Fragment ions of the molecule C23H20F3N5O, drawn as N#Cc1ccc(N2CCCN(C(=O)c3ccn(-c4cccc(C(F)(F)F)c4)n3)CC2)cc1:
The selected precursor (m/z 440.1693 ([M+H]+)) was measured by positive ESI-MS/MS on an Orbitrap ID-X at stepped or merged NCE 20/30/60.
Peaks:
mz:142.0521 ab:8
mz:159.0914 ab:3
mz:191.0411 ab:14
mz:200.1180 ab:3
mz:238.0582 ab:3
mz:239.0425 ab:12
mz:257.0530 ab:100
mz:296.1005 ab:24
mz:440.1689 ab:15
